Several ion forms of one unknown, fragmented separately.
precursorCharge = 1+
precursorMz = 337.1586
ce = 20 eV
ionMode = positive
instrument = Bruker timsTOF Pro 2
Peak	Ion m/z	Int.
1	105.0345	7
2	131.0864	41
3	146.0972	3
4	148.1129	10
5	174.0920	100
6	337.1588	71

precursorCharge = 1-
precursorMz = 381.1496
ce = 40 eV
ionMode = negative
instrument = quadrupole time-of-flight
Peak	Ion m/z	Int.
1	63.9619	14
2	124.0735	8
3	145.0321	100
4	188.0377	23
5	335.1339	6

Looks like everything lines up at 336.1513 from 337.1586 as [M+H]+, 336.1514 from 381.1496 as [M+HCOO]- neutral.
From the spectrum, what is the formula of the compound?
C17H24N2O3S
What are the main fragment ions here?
from the [M+HCOO]- precursor, 188.0377 C7H10NO3S-; 145.0321 C6H9O2S-; 63.9619 O2S-
Give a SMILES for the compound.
O=C(NCC1CCS(=O)(=O)CC1)N1CCC(c2ccccc2)C1
